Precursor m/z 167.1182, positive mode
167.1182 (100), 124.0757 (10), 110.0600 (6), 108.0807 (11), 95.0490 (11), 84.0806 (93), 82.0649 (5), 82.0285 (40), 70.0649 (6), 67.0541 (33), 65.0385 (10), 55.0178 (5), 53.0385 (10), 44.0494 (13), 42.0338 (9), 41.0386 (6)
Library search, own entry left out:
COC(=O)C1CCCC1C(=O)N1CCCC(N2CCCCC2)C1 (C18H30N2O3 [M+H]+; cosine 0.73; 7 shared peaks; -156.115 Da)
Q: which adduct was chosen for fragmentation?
[M+H]+
Enter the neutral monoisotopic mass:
166.1106
Elemental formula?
C9H14N2O
Q: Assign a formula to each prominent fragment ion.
84.0806 C5H10N+; 82.0285 C4H4NO+; 67.0541 C5H7+
Determine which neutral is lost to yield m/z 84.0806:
C4H5NO
What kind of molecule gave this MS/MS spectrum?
Organonitrogen compounds / Amines
Suggested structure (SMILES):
n1oc(C2CCCN2C)cc1C
Which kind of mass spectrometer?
Orbitrap ID-X, MSn scans merged into one pseudo-MS2
CE:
stepped or merged NCE 20/30/40/60
